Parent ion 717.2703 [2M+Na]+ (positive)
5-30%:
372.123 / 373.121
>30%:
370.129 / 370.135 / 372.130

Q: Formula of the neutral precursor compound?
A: C18H22ClN3O2
Q: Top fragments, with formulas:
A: 370.129 C18H22ClN3NaO2+
Q: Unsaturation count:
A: 9
Q: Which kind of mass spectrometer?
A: Bruker timsTOF Pro 2
Q: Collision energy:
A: 40 eV
Q: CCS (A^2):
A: 252.7
